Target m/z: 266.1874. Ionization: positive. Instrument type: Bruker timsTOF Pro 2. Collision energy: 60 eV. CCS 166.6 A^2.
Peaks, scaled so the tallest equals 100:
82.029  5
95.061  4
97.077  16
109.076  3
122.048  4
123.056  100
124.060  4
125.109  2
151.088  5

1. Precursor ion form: [M+H]+
2. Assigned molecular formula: C14H23N3O2
3. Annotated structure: CCn1nc(C)c(C(=O)NCC2CCCOC2)c1C
4. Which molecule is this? 1-ethyl-3,5-dimethyl-N-[(oxan-3-yl)methyl]-1H-pyrazole-4-carboxamide
